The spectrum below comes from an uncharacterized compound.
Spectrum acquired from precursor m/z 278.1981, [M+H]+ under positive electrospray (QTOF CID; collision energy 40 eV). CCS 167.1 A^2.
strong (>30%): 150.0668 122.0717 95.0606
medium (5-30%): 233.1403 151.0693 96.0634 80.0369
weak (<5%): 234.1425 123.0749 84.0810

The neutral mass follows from [M+H]+ as 278.1981 - 1.0073 = 277.1908 Da.
Candidate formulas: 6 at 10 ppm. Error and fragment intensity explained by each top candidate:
C14H23N5O +2.0 ppm, 92%
C11H24FN5O2 -2.1 ppm, 42%
C14H31NS2 +3.7 ppm, 6%
C12H28N3O2P -3.9 ppm, 9%
C13H27NO5 +6.9 ppm, 6%
Selected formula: C14H23N5O (error +2.0 ppm, RDBE 6).
Fragments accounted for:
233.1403 C12H17N4O+, loss of dimethylamine or ethylamine (C2H7N)
150.0668 C7H8N3O+, loss of C7H16N2
122.0717 C6H8N3+, loss of C8H16N2O
95.0606 C5H7N2+, loss of C9H17N3O
80.0369 C4H4N2+, loss of C10H20N3O
Putative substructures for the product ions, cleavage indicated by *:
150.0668 *C(=O)c1cnc(N(C)C)cn1
122.0717 *c1cnc(N(C)C)cn1
80.0369 *c1cnc(*)cn1
The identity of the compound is CN(C)c1cnc(C(=O)N2CCCC(N(C)C)C2)cn1, formula C14H23N5O.
